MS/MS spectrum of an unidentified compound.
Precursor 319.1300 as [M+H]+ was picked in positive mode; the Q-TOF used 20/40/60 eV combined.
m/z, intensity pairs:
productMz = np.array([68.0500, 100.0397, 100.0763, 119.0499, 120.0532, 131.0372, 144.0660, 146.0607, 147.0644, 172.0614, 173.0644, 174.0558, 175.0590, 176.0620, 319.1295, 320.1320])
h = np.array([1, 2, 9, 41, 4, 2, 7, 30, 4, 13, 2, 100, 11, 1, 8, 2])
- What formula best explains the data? C16H18N2O5
- Which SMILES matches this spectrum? COc1ccc2[nH]c(C(=O)N3CCC(OC)(C(=O)O)C3)cc2c1
